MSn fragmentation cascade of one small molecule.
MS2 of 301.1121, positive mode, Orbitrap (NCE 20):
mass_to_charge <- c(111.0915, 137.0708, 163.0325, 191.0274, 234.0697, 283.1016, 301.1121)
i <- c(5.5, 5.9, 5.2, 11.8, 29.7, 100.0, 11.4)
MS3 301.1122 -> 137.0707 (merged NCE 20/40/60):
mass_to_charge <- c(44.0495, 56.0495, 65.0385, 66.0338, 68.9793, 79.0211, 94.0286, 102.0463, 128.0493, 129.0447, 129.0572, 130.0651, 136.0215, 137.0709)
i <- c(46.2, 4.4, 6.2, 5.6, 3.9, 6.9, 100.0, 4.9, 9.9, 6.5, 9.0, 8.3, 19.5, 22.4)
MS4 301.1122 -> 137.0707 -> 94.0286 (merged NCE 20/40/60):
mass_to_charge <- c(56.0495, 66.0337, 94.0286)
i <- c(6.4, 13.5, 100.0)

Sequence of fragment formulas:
C15H17N4OS+ -(C8H8N2S)-> C7H9N2O+ -(C2H5N)-> C5H4NO+
{"adduct": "[M+H]+", "formula": "C15H16N4OS", "smiles": "O=C(Cc1csc(-n2cccc2)n1)NCCn1cccc1"}
